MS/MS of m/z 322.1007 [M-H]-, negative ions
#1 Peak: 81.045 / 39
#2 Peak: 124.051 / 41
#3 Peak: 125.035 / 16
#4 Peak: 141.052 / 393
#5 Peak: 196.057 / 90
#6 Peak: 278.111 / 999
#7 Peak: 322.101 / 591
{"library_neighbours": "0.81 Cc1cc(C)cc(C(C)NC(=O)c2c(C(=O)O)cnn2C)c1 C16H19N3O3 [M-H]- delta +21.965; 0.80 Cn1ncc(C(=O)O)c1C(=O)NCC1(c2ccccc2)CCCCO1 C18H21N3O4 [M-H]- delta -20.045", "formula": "C15H15F2N3O3", "neutral_losses": "CO2 (carbon dioxide) to 278.111", "smiles": "CC(CNC(=O)c1c(C(=O)O)cnn1C)c1cc(F)cc(F)c1", "instrument": "Bruker timsTOF Pro 2", "collision_energy": "20 eV", "ccs": "184.7"}
